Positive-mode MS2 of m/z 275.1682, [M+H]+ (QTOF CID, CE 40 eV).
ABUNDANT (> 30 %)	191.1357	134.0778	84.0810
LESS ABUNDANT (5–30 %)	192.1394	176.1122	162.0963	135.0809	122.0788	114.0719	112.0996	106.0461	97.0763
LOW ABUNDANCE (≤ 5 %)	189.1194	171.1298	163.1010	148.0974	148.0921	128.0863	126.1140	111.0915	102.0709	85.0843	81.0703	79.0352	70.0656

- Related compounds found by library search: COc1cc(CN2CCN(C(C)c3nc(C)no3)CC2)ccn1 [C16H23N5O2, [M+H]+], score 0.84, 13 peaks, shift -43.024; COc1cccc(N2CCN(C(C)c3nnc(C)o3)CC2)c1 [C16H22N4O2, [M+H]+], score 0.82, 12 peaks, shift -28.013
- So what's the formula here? C12H20F2N4O
- Formula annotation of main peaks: 191.1357 C9H17F2N2+, 134.0778 C6H10F2N+, 84.0810 C5H10N+
- What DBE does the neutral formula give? 4
- Inferred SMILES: c1(C(C)N2CCN(CC(C)(F)F)CC2)nc(C)no1
- Chemical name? 1-(2,2-difluoropropyl)-4-[1-(3-methyl-1,2,4-oxadiazol-5-yl)ethyl]piperazine
